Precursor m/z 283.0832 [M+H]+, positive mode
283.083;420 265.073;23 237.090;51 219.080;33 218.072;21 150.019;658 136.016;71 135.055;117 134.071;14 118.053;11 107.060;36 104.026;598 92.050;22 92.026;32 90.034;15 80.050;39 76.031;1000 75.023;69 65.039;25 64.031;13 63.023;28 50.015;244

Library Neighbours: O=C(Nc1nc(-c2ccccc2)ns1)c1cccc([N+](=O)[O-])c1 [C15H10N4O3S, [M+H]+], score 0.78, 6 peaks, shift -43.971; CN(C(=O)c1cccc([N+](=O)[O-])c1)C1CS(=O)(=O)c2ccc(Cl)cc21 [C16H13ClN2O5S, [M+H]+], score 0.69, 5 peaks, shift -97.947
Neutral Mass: 282.0753
Formula: C14H10N4O3
Groups: amide, nitro, benzene ring, imidazole
Smiles: O=C(Nc1nc2ccccc2[nH]1)c1cccc([N+](=O)[O-])c1
Instrument: Orbitrap ID-X, MSn scans merged into one pseudo-MS2
Collision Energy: merged NCE 20/40/45/60
